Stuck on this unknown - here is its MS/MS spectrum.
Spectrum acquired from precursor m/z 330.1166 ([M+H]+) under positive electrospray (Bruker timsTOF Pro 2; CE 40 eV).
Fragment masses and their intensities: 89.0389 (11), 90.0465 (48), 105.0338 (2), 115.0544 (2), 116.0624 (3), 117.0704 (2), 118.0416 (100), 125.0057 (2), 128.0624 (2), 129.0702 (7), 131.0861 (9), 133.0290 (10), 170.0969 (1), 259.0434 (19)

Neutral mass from [M+H]+: 330.1166 - 1.0073 = 329.1093 Da.
Mass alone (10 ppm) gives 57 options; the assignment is C18H19NO3S, error +2.3 ppm, RDBE 10.
Taking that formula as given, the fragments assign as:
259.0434 C14H11O3S+, loss of C4H9N
118.0416 C8H6O+, loss of C10H14NO2S
90.0465 C7H6+, loss of C11H14NO3S
89.0389 C7H5+, loss of C11H15NO3S
Suggested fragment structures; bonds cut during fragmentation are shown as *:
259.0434 *C(=O)c1cccc(CS(=O)(=O)c2ccccc2)c1
118.0416 *Cc1cccc(C(*)=O)c1
90.0465 *Cc1cccc(*)c1
89.0389 *Cc1cccc(*)c1
Formula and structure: C18H19NO3S; CN(C(=O)c1cccc(CS(=O)(=O)c2ccccc2)c1)C1CC1
